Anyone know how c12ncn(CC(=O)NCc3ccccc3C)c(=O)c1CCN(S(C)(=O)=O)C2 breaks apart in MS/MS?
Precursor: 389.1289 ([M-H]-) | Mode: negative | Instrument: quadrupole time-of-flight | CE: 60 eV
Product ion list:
>30%: 63.9631 [O2S-]	78.9867 [CH3O2S-]	150.0665 [C7H8N3O-] | 5-30%: 150.0714	228.0454 | <5%: 93.9967 [CH4NO2S-]	134.0386	148.0514 [C7H6N3O-]	228.0507
